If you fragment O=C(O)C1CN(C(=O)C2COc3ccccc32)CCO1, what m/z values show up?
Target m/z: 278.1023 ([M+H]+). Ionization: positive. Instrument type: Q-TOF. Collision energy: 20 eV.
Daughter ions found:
86.0601 -> 20 <C4H8NO+>
91.0547 -> 4 <C7H7+>
119.0493 -> 100 <C8H7O+>
132.0661 -> 52 <C5H10NO3+>
232.0964 -> 26 <C13H14NO3+>
278.1019 -> 61 <C14H16NO5+>
Ion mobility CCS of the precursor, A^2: 157.1
